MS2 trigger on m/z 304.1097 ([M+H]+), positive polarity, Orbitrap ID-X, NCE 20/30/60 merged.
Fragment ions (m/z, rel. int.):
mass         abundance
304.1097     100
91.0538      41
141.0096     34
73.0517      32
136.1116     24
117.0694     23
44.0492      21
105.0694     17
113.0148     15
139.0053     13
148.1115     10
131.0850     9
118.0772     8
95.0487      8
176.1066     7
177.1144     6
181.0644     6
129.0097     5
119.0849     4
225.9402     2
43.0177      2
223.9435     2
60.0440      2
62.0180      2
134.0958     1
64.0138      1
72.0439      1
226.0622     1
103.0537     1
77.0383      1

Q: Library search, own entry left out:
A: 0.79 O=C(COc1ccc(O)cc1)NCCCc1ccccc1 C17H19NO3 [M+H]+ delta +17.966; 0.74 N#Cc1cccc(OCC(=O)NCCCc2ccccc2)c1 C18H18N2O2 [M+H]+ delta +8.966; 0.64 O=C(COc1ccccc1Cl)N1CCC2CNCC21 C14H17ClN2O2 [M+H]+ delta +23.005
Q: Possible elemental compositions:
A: C8H14FN9OS (-0.6 ppm), C17H18ClNO2 (-0.6 ppm), C10H18ClN7S (-2.9 ppm), C10H15ClFN7O (+4.5 ppm); 21 CHNOPSFCl formulas within 5 ppm
Q: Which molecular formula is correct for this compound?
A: C17H18ClNO2
Q: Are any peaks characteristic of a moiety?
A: 91.0538 = benzyl/tropylium
Q: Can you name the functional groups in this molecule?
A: amide, benzene ring, aryl chloride
Q: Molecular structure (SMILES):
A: O=C(COc1ccc(Cl)cc1)NCCCc1ccccc1
